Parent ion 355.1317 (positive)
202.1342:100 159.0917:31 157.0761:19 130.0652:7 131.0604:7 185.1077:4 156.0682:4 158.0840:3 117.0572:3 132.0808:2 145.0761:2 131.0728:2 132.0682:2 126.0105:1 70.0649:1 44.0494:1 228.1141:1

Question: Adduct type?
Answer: [M+H]+
Question: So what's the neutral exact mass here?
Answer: 354.1247
Question: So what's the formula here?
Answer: C19H19ClN4O
Question: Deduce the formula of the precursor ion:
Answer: C19H20ClN4O+
Question: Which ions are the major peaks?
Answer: 202.1342 C12H16N3+; 159.0917 C10H11N2+; 157.0761 C10H9N2+; 131.0604 C8H7N2+; 130.0652 C9H8N+
Question: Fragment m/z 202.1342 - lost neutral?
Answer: C7H4ClNO
Question: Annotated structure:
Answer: O=C(Nc1ccc(Cl)cc1)N1CCN(c2cccc3[nH]ccc23)CC1
Question: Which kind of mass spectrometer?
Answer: Orbitrap ID-X
Question: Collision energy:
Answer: NCE 15/20/60 merged
